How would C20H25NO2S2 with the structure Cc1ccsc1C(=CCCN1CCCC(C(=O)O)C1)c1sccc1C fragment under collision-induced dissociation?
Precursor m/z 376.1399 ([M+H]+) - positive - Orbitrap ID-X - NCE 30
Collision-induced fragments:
strong (>30%): 247.0605 149.0418 278.1206 111.0262
medium (5-30%): 168.1019 142.0862 376.1393 151.0575 213.0731 214.0809 123.0262 166.0861
